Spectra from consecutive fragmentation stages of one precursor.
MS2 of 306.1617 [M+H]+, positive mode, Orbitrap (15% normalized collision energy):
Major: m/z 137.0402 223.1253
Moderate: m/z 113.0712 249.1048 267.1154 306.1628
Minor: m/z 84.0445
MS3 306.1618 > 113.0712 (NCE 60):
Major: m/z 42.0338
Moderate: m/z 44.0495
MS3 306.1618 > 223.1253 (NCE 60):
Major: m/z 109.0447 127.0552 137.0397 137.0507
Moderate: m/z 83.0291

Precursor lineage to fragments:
C16H21FN3O2+ -(C11H12FNO)-> C5H9N2O+
C16H21FN3O2+ -(C4H5NO)-> C12H16FN2O+
formula	C16H20FN3O2
smiles	Cc1ccc(C(=O)N2CCN(C(=O)NC3CC3)CC2)cc1F
